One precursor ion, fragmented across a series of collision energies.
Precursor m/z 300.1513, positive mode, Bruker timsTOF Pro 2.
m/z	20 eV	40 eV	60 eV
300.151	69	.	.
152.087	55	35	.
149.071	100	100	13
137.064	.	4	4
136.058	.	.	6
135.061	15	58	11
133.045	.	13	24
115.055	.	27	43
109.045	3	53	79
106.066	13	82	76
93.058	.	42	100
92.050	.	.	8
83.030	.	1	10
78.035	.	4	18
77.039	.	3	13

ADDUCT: [M+H]+
FORMULA: C17H18FN3O
SMILES: O=C(NCCc1cccnc1)NC1CC1c1cccc(F)c1
